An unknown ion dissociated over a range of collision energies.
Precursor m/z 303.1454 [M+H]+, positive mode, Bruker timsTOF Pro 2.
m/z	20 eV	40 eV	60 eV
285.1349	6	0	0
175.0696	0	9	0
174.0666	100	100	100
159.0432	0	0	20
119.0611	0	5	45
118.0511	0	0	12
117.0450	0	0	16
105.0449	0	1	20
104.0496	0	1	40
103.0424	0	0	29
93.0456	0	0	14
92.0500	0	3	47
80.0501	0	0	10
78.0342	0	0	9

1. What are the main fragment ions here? 174.0666 C9H8N3O+, 117.0450 C7H5N2+, 93.0456 C5H5N2+, 92.0500 C6H6N+
2. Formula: C15H18N4O3
3. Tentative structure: Cn1ncc(C(=O)N2CCCC2CC(=O)O)c1-n1cccc1
